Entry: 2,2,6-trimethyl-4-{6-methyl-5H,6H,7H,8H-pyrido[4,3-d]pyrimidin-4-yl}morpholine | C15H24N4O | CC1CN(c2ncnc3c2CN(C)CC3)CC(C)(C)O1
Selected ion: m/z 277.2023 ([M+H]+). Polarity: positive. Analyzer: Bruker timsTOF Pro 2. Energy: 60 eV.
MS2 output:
strong (>30%): 134.072 136.087 148.087 160.088 161.097 162.103 176.118
medium (5-30%): 80.050 107.060 108.068 146.072 147.079
